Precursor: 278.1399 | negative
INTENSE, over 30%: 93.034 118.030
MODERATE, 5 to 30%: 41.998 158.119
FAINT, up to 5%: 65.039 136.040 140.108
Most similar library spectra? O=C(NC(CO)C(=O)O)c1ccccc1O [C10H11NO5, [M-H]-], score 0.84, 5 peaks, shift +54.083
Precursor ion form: [M-H]-
Give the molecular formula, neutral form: C15H21NO4
Note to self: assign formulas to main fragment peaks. 158.119 C8H16NO2-, 118.030 C7H4NO-, 93.034 C6H5O-, 41.998 CNO-
Which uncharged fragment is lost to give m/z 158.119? C7H4O2
Putative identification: Salcaprozic acid
Top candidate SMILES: O=C(O)CCCCCCCNC(=O)c1ccccc1O
Instrument: Orbitrap ID-X
Collision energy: NCE 60
